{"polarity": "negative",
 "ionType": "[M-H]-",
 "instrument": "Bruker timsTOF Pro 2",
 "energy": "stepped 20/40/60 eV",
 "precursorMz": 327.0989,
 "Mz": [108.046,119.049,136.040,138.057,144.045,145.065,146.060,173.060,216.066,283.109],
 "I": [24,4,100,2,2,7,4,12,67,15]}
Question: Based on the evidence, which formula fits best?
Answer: C17H16N2O5
Question: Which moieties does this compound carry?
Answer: carboxylic acid; amide; benzene ring
Question: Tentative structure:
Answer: O=C(NC(C(=O)O)c1ccc2c(c1)CCO2)c1cc(C2CC2)no1
